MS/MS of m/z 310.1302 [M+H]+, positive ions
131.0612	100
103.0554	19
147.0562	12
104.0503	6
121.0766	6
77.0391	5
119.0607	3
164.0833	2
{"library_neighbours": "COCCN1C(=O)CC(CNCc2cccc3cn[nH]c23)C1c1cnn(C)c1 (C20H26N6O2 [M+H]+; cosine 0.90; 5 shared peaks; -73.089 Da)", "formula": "C16H15N5O2", "precursor_ion": "C16H16N5O2+", "fragments": "147.0562 C8H7N2O+, 131.0612 C8H7N2+, 121.0766 C7H9N2+, 104.0503 C7H6N+, 77.0391 C6H5+", "rdbe": "12", "smiles": "NC(=O)Nc1cccc(NC(=O)Cn2ncc3ccccc32)c1", "instrument": "Bruker timsTOF Pro 2", "collision_energy": "40 eV", "ccs": "166.0"}
